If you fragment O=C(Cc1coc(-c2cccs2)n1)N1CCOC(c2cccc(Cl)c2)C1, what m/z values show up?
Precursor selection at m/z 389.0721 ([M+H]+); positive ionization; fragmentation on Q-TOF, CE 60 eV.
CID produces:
STRONG: 109.011, 110.990
MEDIUM: 130.065 [C9H8N+], 136.022 [C7H6NS+], 125.015 [C7H6Cl+], 103.054 [C8H7+], 119.073 [C8H9N+], 128.062 [C10H8+]
WEAK: 144.081 [C10H10N+], 153.035, 117.062, 164.020
CCS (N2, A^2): 192.1
